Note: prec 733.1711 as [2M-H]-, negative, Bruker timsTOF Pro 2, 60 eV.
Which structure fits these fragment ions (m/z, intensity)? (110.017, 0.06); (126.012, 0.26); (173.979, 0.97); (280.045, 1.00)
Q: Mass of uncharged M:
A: 367.0890
Q: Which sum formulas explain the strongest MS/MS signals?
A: 280.045 C13H11FNO3S-, 173.979 C6H3FO3S-, 110.017 C6H3FO-
Q: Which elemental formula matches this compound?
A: C17H18FNO5S
Q: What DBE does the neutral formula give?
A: 9
Q: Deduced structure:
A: CN(c1ccccc1)S(=O)(=O)c1ccc(OCCCC(=O)O)c(F)c1
Q: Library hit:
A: 4-{2-fluoro-4-[methyl(phenyl)sulfamoyl]phenoxy}butanoic acid
